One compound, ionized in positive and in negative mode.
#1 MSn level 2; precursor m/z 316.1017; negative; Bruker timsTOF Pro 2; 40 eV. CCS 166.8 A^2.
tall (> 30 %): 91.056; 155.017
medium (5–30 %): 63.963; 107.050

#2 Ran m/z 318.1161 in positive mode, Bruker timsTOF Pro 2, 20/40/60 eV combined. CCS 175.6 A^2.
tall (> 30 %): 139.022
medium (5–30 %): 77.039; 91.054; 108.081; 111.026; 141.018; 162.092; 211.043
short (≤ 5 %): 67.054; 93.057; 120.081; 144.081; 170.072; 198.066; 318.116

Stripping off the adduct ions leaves 317.1090 from 316.1017 as [M-H]-; 317.1088 from 318.1161 as [M+H]+.
Formula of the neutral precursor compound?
C17H19NO3S
Assign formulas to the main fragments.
from the [M-H]- precursor, 155.017 C7H7O2S-, 91.056 C7H7-, 63.963 O2S-
Which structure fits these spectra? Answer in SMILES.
Cc1ccc(S(=O)(=O)CCC(=O)Nc2ccccc2C)cc1
